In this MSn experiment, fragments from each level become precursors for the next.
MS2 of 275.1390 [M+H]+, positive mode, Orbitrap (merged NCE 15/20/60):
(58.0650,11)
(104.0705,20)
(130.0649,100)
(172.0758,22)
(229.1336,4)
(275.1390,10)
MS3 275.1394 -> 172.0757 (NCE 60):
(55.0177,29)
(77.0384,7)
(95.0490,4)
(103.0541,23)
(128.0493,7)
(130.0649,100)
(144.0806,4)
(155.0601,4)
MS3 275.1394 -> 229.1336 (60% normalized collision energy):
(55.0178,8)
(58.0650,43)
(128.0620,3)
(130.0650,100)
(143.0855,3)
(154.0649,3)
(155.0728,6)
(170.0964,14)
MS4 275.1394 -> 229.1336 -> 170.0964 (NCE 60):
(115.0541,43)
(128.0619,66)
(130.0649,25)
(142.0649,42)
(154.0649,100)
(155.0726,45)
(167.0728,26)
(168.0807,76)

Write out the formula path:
C15H19N2O3+ -(C4H9NO2)-> C11H10NO+
C15H19N2O3+ -(CH2O2)-> C14H17N2O+ -(C2H5NO)-> C12H12N+
formula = C15H18N2O3
class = Amino acids, peptides, and analogues
smiles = CCC(NC(=O)CCc1c[nH]c2ccccc12)C(=O)O
name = 2-{[3-(1H-indol-3-yl)propanoyl]amino}butanoic acid
